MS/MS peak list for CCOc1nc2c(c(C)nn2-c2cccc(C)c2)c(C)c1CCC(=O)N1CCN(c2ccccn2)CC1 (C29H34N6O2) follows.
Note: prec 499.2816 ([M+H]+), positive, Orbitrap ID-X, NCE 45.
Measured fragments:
121.076 <46>; 147.092 <2>; 164.118 <73>; 266.129 <50>; 294.160 <100>; 308.139 <11>; 336.170 <8>
